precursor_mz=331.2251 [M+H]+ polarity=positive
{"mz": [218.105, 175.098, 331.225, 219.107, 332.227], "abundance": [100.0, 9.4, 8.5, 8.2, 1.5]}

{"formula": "C17H26N6O", "fragments": "218.105 C10H12N5O+, 175.098 C9H11N4+", "groups": "urea; piperidine; imidazole", "smiles": "Cn1ccnc1C(NC(=O)N1CCCC(C)(C)C1)c1nccn1C", "instrument": "Bruker timsTOF Pro 2", "collision_energy": "20 eV", "ccs": "181.0"}
